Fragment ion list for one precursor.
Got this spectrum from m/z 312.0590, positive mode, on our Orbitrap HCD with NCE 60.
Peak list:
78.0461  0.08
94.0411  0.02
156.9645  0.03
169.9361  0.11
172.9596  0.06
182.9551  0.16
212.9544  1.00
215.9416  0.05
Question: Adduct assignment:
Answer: [M+H]+
Question: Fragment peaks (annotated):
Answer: 212.9544 C8H6BrO2+, 172.9596 C6H6BrO+, 169.9361 C6H3BrO+, 156.9645 C6H6Br+, 78.0461 C6H6+
Question: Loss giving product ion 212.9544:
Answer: C6H13N
Question: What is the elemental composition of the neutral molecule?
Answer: C14H18BrNO2
Question: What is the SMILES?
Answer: COc1ccc(Br)cc1C(=O)N1CCCCCC1
Question: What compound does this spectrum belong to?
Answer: azepan-1-yl(5-bromo-2-methoxyphenyl)methanone
